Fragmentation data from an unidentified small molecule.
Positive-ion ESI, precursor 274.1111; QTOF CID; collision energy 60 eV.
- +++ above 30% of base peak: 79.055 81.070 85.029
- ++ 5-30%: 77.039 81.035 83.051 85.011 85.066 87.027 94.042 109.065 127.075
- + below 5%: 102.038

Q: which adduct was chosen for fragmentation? [M+H]+
Formula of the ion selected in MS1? C12H20NO4S+
Which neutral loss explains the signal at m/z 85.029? C8H15NO2S
Molecular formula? C12H19NO4S
Tentative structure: O=C(CCC1CCCO1)NC1(C(=O)O)CCSC1
Name: 3-[3-(oxolan-2-yl)propanamido]thiolane-3-carboxylic acid
